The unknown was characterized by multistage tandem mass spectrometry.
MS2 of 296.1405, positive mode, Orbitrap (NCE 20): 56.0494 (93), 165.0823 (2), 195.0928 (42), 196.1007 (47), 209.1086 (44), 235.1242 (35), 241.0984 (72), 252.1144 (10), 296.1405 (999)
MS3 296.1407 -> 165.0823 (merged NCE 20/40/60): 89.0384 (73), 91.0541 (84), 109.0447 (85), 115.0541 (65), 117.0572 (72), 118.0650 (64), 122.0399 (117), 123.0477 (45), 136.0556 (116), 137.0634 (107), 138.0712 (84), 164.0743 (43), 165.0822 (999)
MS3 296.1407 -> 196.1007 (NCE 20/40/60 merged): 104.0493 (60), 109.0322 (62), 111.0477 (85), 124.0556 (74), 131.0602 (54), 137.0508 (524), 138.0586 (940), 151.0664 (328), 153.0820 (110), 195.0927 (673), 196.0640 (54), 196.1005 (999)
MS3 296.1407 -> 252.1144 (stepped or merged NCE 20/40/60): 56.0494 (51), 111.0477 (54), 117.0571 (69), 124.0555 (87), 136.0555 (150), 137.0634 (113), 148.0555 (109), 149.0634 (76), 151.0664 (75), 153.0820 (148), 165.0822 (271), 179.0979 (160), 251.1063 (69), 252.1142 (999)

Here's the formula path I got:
C14H19FN3O3+ -(C5H9NO3)-> C9H10FN2+
C14H19FN3O3+ -(C4H6NO2)-> C10H13FN2O+
C14H19FN3O3+ -(C2H4O)-> C12H15FN3O2+
{"adduct": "[M+H]+", "formula": "C14H18FN3O3", "smiles": "C1COCCN1c1ccc(N2CC(CN)OC2=O)cc1F"}
